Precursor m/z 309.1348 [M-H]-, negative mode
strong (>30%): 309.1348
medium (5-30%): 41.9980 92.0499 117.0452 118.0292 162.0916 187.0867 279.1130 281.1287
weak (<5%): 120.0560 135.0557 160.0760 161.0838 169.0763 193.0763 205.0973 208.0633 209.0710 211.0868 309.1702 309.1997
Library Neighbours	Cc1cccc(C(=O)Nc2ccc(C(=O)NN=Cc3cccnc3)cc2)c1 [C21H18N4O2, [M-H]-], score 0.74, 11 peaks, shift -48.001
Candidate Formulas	C17H26OS2 (-1.4 ppm), C10H15FN10O (+2.1 ppm), C17H18N4O2 (-2.9 ppm), C9H20ClFN8O (-3.8 ppm), C11H23ClN4O4 (+4.2 ppm); 17 CHNOPSFCl formulas within 5 ppm
Formula	C17H18N4O2
Smiles	c1cc(C(=O)NN=Cc2cccnc2)ccc1NC(=O)CCC
Instrument	Orbitrap ID-X
Collision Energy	merged NCE 20/45/60
